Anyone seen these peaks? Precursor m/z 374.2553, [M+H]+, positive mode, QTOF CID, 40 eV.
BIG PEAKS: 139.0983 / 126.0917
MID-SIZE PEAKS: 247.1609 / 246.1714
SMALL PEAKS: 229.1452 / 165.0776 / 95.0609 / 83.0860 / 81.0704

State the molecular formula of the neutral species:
C20H31N5O2
Give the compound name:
4-(2-cyclopentylacetamido)-N-[6-(dimethylamino)pyrimidin-4-yl]cyclohexane-1-carboxamide
Which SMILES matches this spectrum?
C1(NC(=O)CC2CCCC2)CCC(C(=O)Nc2cc(N(C)C)ncn2)CC1
